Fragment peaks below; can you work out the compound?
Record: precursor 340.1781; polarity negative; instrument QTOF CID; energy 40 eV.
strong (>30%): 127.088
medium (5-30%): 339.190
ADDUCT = [M-H]-
FORMULA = C18H23N5O2
SMILES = Cc1cc(NC(=O)N2CCC(C(N)=O)CC2)n(Cc2ccccc2)n1
